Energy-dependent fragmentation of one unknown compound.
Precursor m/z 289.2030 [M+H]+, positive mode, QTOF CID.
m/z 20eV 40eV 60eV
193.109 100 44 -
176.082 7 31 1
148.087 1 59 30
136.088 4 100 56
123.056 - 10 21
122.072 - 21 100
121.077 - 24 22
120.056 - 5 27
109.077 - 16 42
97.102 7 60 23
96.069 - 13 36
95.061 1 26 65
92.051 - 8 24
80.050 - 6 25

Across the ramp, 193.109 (C9H13N4O+) is the base peak at the low end and 122.072 (C6H8N3+) at the high end.
{"formula": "C16H24N4O", "smiles": "Cc1c(-c2cc(CNC3CCCC3(C)C)on2)cnn1C", "name": "N-{[3-(1,5-dimethyl-1H-pyrazol-4-yl)-1,2-oxazol-5-yl]methyl}-2,2-dimethylcyclopentan-1-amine"}
